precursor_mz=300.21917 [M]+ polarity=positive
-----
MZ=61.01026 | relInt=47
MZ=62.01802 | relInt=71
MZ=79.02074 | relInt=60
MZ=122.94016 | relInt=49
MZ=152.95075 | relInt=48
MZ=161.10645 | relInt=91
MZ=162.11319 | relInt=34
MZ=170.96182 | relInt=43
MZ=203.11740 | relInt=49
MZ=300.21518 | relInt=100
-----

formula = C19H28N2O
fragments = 203.11740 C12H15N2O+
smiles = O=C(CCC1CCCCC1)Nc1cccc(N2CCCC2)c1
instrument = Orbitrap ID-X
collision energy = NCE 60%
